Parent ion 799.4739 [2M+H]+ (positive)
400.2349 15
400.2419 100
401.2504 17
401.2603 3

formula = C23H30FN3O2
instrument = Bruker timsTOF Pro 2
collision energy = 20 eV
ccs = 283.7
